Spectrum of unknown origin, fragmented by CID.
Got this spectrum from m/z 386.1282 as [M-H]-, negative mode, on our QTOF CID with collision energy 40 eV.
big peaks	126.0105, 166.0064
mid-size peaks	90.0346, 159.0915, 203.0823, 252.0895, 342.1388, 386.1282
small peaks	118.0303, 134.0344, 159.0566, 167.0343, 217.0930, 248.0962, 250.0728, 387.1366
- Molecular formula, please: C20H22ClN3O3
- So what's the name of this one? 4-[(4-{[(2-chlorophenyl)carbamoyl]methyl}piperazin-1-yl)methyl]benzoic acid
- Output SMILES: O=C(CN1CCN(Cc2ccc(C(=O)O)cc2)CC1)Nc1ccccc1Cl
